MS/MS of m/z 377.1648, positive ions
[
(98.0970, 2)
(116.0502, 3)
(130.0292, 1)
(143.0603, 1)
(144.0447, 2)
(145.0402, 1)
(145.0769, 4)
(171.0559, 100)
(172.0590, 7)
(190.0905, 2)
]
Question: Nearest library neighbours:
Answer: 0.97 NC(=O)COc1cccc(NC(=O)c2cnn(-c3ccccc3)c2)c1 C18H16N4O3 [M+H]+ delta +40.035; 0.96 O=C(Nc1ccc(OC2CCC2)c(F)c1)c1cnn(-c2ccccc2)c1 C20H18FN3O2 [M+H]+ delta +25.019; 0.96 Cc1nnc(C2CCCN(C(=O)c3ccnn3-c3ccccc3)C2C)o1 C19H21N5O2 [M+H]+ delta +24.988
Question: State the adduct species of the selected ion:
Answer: [M+H]+
Question: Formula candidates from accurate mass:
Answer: C11H30ClN6O2PS (-0.5 ppm), C19H30Cl2O3 (+0.9 ppm), C18H24N4O3S (+1.6 ppm), C16H29N2O4PS (-2.8 ppm); 98 CHNOPSFCl formulas within 10 ppm
Question: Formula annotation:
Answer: C18H24N4O3S
Question: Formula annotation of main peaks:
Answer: 171.0559 C10H7N2O+, 145.0769 C9H9N2+
Question: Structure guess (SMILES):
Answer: C1CN(S(=O)(=O)CC)CCC1CNC(=O)c1ccnn1-c1ccccc1
Question: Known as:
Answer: N-{[1-(ethanesulfonyl)piperidin-4-yl]methyl}-1-phenyl-1H-pyrazole-5-carboxamide
Question: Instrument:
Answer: Bruker timsTOF Pro 2
Question: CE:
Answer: 40 eV
Question: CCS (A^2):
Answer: 184.0
